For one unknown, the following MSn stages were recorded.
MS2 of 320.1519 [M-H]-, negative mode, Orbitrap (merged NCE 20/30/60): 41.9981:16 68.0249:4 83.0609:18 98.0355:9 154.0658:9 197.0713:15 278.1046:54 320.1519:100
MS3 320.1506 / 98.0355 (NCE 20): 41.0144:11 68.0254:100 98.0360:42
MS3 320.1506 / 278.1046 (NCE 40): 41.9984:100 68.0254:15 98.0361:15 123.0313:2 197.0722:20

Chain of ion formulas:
C18H18N5O-, minus C3H6 gives C15H12N5O-
Q: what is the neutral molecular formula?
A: C18H19N5O
Q: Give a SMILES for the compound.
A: CC(C)n1ncnc1CNC(=O)c1cncc(-c2ccccc2)c1
Q: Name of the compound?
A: 5-phenyl-N-{[1-(propan-2-yl)-1H-1,2,4-triazol-5-yl]methyl}pyridine-3-carboxamide
